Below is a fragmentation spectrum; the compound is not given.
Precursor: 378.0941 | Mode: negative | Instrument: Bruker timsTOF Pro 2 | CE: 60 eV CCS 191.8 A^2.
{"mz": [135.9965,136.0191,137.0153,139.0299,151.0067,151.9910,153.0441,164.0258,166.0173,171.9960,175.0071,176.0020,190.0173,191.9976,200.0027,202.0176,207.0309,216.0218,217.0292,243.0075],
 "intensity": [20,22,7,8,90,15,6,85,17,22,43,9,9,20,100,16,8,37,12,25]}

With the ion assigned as [M-H]-, the free molecule has mass 378.0941 + 1.0073 = 379.1014.
Formula: C17H16ClF2N5O, +0.6 ppm, RDBE 11 (one of 132 candidates at 10 ppm).
Fragments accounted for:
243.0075 C11H4ClN4O-, loss of C6H11F2N
207.0309 C11H3N4O-, loss of C6H12ClF2N
202.0176 C10H5ClN3-, loss of C7H10F2N2O
175.0071 C9H4ClN2-, loss of C8H11F2N3O
164.0258 C10H2N3-, loss of C7H13ClF2N2O
153.0441 C10H5N2-, loss of C7H10ClF2N3O
139.0299 C9H3N2-, loss of C8H12ClF2N3O
Note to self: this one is c1cc(-n2ccc(NC(=O)N3CCCC(F)(F)CC3)n2)c(C#N)cc1Cl, C17H16ClF2N5O.
